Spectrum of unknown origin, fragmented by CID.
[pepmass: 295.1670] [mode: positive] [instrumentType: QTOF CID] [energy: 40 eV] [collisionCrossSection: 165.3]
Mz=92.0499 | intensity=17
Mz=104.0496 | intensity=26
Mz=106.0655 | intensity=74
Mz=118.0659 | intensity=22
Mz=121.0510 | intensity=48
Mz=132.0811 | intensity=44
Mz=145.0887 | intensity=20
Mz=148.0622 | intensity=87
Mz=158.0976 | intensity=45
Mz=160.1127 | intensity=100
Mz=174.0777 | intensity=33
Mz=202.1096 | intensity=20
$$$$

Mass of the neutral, [M+H]+ basis: 295.1670 - 1.0073 = 294.1597 Da
Candidate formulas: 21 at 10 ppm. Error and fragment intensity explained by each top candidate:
C16H18N6 +1.5 ppm, 100%
C12H23FN2O5 +2.1 ppm, 43%
C13H19FN6O -2.4 ppm, 100%
C15H23ClN4 -4.8 ppm, 78%
C15H22N2O4 +6.0 ppm, 100%
Result: C16H18N6 (+1.5 ppm, RDBE 11). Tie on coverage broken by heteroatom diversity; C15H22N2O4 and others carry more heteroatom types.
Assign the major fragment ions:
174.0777 C8H8N5+, loss of C8H11N
160.1127 C11H14N+, loss of C5H5N5
158.0976 C11H12N+, loss of C5H7N5
148.0622 C6H6N5+, loss of C10H13N
132.0811 C9H10N+, loss of C7H9N5
121.0510 C5H5N4+, loss of C11H14N2
106.0655 C7H8N+, loss of C9H11N5
Bond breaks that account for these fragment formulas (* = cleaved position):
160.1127 *CC1CCN(c2ccccc2)C1
158.0976 *CC1CCN(c2ccccc2)C1
148.0622 *CNc1ncnc2nc[nH]c12
132.0811 *CCN(C*)c1ccccc1
Pretty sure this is c1ccc(N2CCC(CNc3ncnc4nc[nH]c34)C2)cc1 - formula checks out as C16H18N6.
